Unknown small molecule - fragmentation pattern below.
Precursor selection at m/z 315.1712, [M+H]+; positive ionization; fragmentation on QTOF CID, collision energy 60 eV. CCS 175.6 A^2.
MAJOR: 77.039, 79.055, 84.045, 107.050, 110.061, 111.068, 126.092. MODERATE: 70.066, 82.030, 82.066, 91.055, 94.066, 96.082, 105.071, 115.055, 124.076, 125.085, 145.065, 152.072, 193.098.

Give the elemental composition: C18H22N2O3. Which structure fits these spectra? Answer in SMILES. Cc1nc(C(C)C)oc1C(=O)N1Cc2ccccc2OC(C)C1.
